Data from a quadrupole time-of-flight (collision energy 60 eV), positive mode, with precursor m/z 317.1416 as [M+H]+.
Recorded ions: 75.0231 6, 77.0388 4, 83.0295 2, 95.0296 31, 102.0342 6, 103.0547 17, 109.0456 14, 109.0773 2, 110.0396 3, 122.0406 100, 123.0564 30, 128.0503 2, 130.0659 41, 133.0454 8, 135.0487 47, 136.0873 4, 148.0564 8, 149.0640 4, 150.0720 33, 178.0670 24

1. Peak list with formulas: 178.0670 C10H9FNO+; 150.0720 C9H9FN+; 148.0564 C9H7FN+; 135.0487 C8H6FN+; 133.0454 C9H6F+; 122.0406 C7H5FN+; 109.0456 C7H6F+; 95.0296 C6H4F+
2. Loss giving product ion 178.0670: C6H9N3O
3. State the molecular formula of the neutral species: C16H17FN4O2
4. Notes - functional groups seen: amide; lactam; benzene ring; pyrazole; aryl fluoride
5. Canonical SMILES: Cc1nn(C)cc1C(=O)NC1CC(=O)N(c2ccccc2F)C1
